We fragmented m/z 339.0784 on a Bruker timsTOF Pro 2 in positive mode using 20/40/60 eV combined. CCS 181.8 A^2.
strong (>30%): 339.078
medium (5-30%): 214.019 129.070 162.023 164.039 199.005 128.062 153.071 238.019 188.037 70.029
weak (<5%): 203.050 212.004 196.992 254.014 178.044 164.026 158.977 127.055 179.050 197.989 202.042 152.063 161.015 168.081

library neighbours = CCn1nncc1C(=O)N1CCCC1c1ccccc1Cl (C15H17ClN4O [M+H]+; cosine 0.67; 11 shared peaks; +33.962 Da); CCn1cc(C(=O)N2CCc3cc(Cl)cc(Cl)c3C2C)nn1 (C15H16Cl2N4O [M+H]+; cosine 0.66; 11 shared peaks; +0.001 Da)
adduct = [M+H]+
formula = C15H16Cl2N4O
smiles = CCn1nncc1C(=O)N1CCc2cc(Cl)c(Cl)cc2C1C
